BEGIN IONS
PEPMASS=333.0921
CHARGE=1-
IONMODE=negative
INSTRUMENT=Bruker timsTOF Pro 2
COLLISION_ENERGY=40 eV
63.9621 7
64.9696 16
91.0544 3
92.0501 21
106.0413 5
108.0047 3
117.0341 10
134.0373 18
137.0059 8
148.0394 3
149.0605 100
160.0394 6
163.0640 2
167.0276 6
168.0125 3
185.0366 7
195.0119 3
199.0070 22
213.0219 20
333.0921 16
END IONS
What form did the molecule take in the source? [M-H]-. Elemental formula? C16H18N2O4S. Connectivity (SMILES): COC(=O)c1cccc(S(=O)(=O)NCc2ccc(C)nc2)c1C.
